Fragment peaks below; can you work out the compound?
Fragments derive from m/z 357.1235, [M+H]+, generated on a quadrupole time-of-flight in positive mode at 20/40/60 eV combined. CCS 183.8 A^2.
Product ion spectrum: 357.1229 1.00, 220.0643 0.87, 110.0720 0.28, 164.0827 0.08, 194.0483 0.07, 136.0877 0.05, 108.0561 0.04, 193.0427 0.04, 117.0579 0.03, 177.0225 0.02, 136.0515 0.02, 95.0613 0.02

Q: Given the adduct [M+H]+, what is the neutral mass? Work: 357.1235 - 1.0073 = 356.1162 Da.
Formula: C17H17ClN6O, +2.8 ppm, RDBE 12 (one of 101 candidates at 10 ppm).
With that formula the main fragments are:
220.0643 C11H11ClN3+, loss of C6H7N3O
194.0483 C9H9ClN3+, loss of C8H9N3O
164.0827 C8H10N3O+, loss of C9H8ClN3
136.0877 C7H10N3+, loss of C10H8ClN3O
110.0720 C5H8N3+, loss of C12H10ClN3O
108.0561 C5H6N3+, loss of C12H12ClN3O
Substructures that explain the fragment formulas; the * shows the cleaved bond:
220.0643 *CC(*)Nc1ccn(-c2ccccc2Cl)n1
194.0483 *Nc1ccn(-c2ccccc2Cl)n1
164.0827 *C1CCN(c2cnn(C)c2)C1=O
110.0720 *CN(*)c1cnn(C)c1
The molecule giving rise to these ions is C1CC(Nc2ccn(-c3ccccc3Cl)n2)C(=O)N1c1cnn(C)c1 (C17H17ClN6O).
